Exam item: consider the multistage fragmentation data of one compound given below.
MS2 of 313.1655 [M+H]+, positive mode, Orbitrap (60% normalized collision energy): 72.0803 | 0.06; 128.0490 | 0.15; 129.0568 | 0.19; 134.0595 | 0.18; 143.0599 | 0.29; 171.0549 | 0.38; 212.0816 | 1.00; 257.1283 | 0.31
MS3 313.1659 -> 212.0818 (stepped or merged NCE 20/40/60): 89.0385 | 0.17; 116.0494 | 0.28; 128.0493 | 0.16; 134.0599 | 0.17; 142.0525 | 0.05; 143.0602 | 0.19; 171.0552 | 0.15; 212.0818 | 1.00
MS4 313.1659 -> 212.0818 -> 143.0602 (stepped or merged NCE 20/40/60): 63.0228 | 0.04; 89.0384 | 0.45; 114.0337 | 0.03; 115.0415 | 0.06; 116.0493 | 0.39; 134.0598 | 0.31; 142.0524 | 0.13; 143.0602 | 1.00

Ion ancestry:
C17H21N4O2+ -(C5H11NO)-> C12H10N3O+
1. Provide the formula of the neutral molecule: C17H20N4O2
2. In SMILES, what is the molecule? CCN(CC)C(=O)Cn1ccc2ccc(-c3nnc(C)o3)cc21
